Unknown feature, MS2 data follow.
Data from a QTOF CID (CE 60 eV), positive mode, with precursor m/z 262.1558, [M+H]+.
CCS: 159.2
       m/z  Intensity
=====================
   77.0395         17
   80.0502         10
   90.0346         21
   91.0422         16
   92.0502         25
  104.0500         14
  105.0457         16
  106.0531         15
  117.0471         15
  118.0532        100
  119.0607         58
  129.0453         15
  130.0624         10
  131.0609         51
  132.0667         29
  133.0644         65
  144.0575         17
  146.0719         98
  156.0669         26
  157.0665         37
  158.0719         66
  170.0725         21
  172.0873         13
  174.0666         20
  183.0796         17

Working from [M+H]+: M = 262.1558 - 1.0073 = 261.1485 Da.
Formula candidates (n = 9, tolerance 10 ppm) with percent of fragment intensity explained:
C11H20FN3O3 -1.3 ppm, 18%
C14H19N3O2 +3.1 ppm, 86%
C12H24NO3P -3.3 ppm, 16%
C7H16FN9O +9.0 ppm, 76%
C14H19N3O2 (+3.1 ppm, RDBE 7) gives the best fit to the product ions.
Fragment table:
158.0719 C9H8N3+, loss of C5H12O2
146.0719 C8H8N3+, loss of C6H12O2
131.0609 C8H7N2+, loss of C6H13NO2
119.0607 C7H7N2+, loss of C7H13NO2
118.0532 C7H6N2+, loss of C7H14NO2
Structure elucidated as c1(N2CC(OC)CC2COC)nc2ccccc2[nH]1; its formula is C14H19N3O2.
